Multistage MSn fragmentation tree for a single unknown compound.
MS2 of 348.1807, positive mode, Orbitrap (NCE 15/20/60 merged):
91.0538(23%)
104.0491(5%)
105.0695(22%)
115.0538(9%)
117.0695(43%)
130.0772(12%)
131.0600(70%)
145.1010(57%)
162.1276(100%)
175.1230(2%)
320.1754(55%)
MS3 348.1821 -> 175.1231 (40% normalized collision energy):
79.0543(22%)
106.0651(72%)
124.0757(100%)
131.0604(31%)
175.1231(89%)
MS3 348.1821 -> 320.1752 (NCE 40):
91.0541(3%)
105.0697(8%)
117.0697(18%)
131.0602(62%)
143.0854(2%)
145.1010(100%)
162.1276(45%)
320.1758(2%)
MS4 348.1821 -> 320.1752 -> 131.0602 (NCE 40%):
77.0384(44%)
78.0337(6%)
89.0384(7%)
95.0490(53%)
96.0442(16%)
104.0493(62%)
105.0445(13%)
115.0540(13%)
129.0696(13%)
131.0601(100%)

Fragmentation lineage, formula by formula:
C20H22N5O+ -(N2)-> C20H22N3O+
- Which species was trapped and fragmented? [M+H]+
- State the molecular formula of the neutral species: C20H21N5O
- Structure, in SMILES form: c1cc(CC(=O)N2CCc3ccccc3C2CC)ccc1-n1cnnn1
